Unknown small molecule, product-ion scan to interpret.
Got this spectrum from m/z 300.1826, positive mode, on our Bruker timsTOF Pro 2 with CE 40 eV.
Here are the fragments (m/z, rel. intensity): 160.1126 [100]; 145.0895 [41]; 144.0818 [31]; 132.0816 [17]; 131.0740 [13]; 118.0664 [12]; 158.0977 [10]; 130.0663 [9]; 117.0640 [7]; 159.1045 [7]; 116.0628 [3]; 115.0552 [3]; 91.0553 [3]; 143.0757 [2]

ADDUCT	[M+H]+
FORMULA	C16H21N5O
RDBE	9
SMILES	CC(NC(=O)C1(c2ccc(N(C)C)cc2)CC1)c1nc[nH]n1
